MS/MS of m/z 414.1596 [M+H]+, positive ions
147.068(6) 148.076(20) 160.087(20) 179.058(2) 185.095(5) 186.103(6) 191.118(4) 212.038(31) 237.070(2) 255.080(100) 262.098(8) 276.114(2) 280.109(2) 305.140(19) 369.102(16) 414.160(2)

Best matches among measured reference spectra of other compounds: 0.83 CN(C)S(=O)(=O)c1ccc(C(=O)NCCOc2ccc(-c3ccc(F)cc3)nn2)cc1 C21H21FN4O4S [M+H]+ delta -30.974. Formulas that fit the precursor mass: C20H23N5O3S (+0.4 ppm), C20H21ClFN7 (-1.9 ppm), C12H27N7O5S2 (+2.0 ppm), C14H24N9O2PS (+2.9 ppm), C17H30ClF2N3S2 (-3.5 ppm); 69 CHNOPSFCl formulas within 5 ppm. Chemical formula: C20H23N5O3S. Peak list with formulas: 369.102 C18H17N4O3S+, 305.140 C18H17N4O+, 255.080 C11H15N2O3S+, 212.038 C9H10NO3S+, 186.103 C11H12N3+, 160.087 C9H10N3+, 148.076 C9H10NO+, 147.068 C9H9NO+. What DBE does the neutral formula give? 12. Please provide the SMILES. Cc1cc(-c2cccnc2)nn1CCNC(=O)c1ccc(S(=O)(=O)N(C)C)cc1. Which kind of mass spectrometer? Orbitrap ID-X. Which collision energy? 45% (normalized).
